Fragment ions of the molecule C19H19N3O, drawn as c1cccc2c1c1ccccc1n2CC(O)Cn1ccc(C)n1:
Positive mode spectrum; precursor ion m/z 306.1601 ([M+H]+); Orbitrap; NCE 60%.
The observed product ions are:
**S (>30%)** 139.086 [C7H11N2O+] 180.081 [C13H10N+]
**M (5-30%)** 83.060 [C4H7N2+] 95.060 [C5H7N2+] 121.076 [C7H9N2+] 191.073 [C14H9N+] 204.081 [C15H10N+] 205.089 [C15H11N+] 206.097 [C15H12N+]
**W (<5%)** 91.054 167.073 [C12H9N+]
